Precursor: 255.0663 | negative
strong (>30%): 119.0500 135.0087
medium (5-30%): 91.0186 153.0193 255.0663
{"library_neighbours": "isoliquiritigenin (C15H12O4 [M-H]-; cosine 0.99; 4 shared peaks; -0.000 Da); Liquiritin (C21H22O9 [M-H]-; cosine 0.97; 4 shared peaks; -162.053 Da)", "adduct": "[M-H]-", "neutral_mass": "256.0736", "candidate_formulas": "C15H12O4 (+0.1 ppm), C8H12N6O2S (-2.6 ppm), C7H16N2O6S (+2.6 ppm); 13 CHNOPSFCl formulas within 5 ppm", "formula": "C15H12O4", "class": "Flavans", "np_class": "Shikimates and Phenylpropanoids / Flavonoids / Flavanones", "smiles": "O=C1CC(c2ccc(O)cc2)Oc2cc(O)ccc21", "name": "Liquiritigenin", "instrument": "Orbitrap ID-X", "collision_energy": "30% (normalized)"}
